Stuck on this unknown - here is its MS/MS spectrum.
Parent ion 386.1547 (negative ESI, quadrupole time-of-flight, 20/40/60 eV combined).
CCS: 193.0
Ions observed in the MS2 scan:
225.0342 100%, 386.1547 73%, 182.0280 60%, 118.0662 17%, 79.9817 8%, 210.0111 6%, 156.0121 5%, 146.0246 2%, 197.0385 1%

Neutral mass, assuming [M-H]-: 386.1547 + 1.0073 = 387.1620 Da.
Of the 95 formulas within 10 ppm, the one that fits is C20H25N3O3S (+0.8 ppm, RDBE 10).
Sub-formulas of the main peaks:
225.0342 C9H9N2O3S-, loss of C11H15N
182.0280 C8H8NO2S-, loss of C12H16N2O
156.0121 C6H6NO2S-, loss of C14H18N2O
118.0662 C8H8N-, loss of C12H16N2O3S
79.9817 H2NO2S-, loss of C20H22N2O
Bond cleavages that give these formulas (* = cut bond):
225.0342 *C(=O)NC(C)c1cccc(S(N)(=O)=O)c1
182.0280 *C(C)c1cccc(S(N)(=O)=O)c1
156.0121 *c1cccc(S(N)(=O)=O)c1
118.0662 *NC(C)c1cccc(*)c1
Identified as N(C(=O)N1CCC(c2ccccc2)CC1)C(C)c1cccc(S(N)(=O)=O)c1 (molecular formula C20H25N3O3S).
